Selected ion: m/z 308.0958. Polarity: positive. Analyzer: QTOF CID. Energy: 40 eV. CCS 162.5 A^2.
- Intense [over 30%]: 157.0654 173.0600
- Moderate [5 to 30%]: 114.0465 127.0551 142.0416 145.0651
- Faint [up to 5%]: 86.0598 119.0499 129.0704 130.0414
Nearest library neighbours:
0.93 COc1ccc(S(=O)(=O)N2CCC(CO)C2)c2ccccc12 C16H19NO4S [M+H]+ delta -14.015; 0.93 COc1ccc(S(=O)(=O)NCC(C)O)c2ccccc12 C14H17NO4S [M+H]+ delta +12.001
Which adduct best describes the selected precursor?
[M+H]+
Neutral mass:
307.0878
Q: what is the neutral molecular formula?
C15H17NO4S
Which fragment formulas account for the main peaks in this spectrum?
157.0654 C11H9O+; 145.0651 C10H9O+; 127.0551 C10H7+
Propose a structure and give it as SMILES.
COc1ccc(S(=O)(=O)N2CCOCC2)c2ccccc12
